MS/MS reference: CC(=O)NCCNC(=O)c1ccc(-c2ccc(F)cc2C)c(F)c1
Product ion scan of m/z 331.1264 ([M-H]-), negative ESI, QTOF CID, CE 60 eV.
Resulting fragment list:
Strong, above 30% of base peak: 163.055 [C13H7-] 183.061 [C13H8F-] | Medium, 5-30%: 133.046 182.053 [C13H7F-] 184.071 203.067 [C13H9F2-] | Weak, below 5%: 113.040
CCS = 194.7
